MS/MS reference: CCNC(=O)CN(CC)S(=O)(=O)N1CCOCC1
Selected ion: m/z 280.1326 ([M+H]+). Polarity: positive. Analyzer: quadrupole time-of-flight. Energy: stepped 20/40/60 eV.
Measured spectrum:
m/z	abundance %
79.9799	11
88.0757	35
93.9957	7
108.0111	7
122.0274	39
165.0698	70
167.0662	5
193.0649	100
195.0605	7
Ion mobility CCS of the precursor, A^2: 156.6
